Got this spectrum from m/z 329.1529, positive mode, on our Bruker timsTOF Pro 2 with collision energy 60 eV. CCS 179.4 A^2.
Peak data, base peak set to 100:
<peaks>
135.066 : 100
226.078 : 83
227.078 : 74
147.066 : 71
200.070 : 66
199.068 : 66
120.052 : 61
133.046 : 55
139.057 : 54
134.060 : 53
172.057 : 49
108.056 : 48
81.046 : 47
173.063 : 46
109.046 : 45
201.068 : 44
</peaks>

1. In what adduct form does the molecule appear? [M+H]+
2. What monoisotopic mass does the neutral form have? 328.1448
3. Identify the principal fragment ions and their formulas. 139.057 C8H8FO+; 133.046 C9H6F+; 109.046 C7H6F+
4. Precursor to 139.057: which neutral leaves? C8H10N6
5. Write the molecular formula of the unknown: C16H17FN6O
6. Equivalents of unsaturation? 11
7. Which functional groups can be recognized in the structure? methoxy, aniline nitrogen, benzene ring, pyrrolidine, pyrimidine, aryl fluoride
8. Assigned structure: COc1ccc(C2CCN(c3ncnc4c3nnn4C)C2)cc1F
